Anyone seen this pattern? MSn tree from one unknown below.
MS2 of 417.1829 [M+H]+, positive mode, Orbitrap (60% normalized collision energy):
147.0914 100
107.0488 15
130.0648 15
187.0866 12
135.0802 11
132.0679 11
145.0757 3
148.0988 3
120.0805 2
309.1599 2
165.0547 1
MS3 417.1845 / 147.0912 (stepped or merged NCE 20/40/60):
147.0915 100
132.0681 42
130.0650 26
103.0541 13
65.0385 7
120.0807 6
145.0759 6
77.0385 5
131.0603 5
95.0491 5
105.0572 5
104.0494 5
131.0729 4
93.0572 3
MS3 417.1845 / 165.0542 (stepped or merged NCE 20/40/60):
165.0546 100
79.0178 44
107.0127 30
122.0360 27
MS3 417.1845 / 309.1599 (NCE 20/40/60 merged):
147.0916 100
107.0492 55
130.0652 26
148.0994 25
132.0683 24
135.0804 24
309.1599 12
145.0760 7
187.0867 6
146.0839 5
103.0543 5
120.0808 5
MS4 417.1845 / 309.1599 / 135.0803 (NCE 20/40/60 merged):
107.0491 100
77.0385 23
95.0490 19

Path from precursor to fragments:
C22H29N2O4S+, minus C13H18O4S gives C9H11N2+
C22H29N2O4S+, minus C3H8O2S gives C19H21N2O2+, minus C10H10N2O gives C9H11O+
Question: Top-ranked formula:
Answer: C22H28N2O4S
Question: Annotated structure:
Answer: c1cc(OCC)ccc1CC(=O)Nc1ccc2c(c1)CCCN2S(=O)(=O)CCC
